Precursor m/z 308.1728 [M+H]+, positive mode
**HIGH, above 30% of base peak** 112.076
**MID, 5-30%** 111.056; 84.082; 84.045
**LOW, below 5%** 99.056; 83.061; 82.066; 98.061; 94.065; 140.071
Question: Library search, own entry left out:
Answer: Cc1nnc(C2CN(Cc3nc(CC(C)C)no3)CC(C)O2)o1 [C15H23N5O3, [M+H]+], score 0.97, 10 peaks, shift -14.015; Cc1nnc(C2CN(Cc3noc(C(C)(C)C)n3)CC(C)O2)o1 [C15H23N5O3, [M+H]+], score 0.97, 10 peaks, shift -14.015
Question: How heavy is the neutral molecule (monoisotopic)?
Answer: 307.1644
Question: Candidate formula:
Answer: C14H21N5O3
Question: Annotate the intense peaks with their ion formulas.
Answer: 112.076 C6H10NO+; 111.056 C5H7N2O+; 99.056 C4H7N2O+; 84.082 C5H10N+; 84.045 C4H6NO+; 83.061 C4H7N2+; 82.066 C5H8N+
Question: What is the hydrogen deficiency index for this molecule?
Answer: 7
Question: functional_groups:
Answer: tertiary amine; morpholine
Question: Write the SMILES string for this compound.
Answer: O1C(C)CN(Cc2noc(CCC)n2)CC1c1nnc(C)o1
Question: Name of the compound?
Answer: (2R,6R)-2-methyl-6-(5-methyl-1,3,4-oxadiazol-2-yl)-4-[(5-propyl-1,2,4-oxadiazol-3-yl)methyl]morpholine
Question: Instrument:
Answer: Bruker timsTOF Pro 2
Question: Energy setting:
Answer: 60 eV
Question: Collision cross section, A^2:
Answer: 169.1
